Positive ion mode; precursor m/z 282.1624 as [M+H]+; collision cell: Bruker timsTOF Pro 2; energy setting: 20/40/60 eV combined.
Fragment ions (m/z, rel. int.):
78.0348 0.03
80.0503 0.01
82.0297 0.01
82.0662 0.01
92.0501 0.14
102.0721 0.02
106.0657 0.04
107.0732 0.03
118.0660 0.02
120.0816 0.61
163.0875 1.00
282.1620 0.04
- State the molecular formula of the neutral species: C14H20FN3O2
- What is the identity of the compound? 4-fluoro-2-(hydroxymethyl)-N-[2-(pyridin-2-yl)propyl]pyrrolidine-1-carboxamide
- Putative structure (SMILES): CC(CNC(=O)N1CC(F)CC1CO)c1ccccn1
